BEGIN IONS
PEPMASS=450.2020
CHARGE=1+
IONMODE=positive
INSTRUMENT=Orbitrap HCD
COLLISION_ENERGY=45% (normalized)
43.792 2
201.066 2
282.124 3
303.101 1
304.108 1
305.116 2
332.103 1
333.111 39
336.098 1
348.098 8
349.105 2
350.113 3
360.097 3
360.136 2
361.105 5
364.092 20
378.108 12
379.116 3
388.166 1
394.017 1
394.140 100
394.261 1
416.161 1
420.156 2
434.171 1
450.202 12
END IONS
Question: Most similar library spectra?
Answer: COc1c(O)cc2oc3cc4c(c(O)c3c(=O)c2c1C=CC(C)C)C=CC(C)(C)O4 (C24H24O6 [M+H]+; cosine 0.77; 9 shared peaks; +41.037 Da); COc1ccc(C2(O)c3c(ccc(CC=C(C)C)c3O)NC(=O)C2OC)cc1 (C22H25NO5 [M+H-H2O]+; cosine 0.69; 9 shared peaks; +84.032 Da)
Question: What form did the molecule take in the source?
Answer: [M+H]+
Question: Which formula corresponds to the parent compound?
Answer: C25H27N3O5
Question: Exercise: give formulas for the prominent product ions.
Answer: 394.140 C21H20N3O5+; 379.116 C20H17N3O5+; 378.108 C20H16N3O5+; 360.097 C20H14N3O4+; 348.098 C19H14N3O4+
Question: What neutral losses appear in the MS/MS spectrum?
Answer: C4H8 (butene) to 394.140
Question: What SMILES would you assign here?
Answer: CCCCn1c(-c2cc(OC)c(OC)c(OC)c2)nc2c(c(=O)c3ccccc3n2C)c1=O
